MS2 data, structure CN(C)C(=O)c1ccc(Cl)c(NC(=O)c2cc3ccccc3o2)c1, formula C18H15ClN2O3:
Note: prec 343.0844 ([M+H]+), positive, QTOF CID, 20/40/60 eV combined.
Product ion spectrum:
Product m/z      Height         ion
===================================
    72.0445          17     C3H6NO+
    89.0386          17       C7H5+
    91.0179          26
   136.9790           3    C7H2ClO+
   145.0289          34     C9H5O2+
   178.0659           3
   179.9858           5  C8H3ClNO2+
   206.0606          23    C14H8NO+
   225.0425           3 C10H10ClN2O2+
   234.0556          69   C15H8NO2+
   262.0505          97   C16H8NO3+
   269.0235           3
   298.0270         100 C16H9ClNO3+
   307.1076           8 C18H15N2O3+
   343.0847          72 C18H16ClN2O3+
CCS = 184.4
